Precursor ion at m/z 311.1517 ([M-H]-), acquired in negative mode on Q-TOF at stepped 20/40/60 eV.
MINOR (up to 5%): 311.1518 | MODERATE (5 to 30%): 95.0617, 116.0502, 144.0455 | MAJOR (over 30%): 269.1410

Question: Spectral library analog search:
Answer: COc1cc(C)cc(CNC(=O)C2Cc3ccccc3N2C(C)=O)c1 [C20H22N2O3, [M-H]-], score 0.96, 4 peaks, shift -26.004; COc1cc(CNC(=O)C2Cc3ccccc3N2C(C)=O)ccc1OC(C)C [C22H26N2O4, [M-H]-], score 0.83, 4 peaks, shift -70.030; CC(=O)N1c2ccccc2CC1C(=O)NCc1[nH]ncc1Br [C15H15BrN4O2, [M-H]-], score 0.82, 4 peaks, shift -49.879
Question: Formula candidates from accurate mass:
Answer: C17H20N4O2 (+1.1 ppm), C13H25FO7 (+1.7 ppm), C10H25N4O5P (+8.7 ppm); 31 CHNOPSFCl formulas within 10 ppm
Question: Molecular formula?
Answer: C17H20N4O2
Question: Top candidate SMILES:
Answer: CC(=O)N1c2ccccc2CC1C(=O)NCc1cc(C)nn1C
Question: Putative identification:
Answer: (2S)-1-acetyl-N-[(1,3-dimethyl-1H-pyrazol-5-yl)methyl]-2,3-dihydro-1H-indole-2-carboxamide
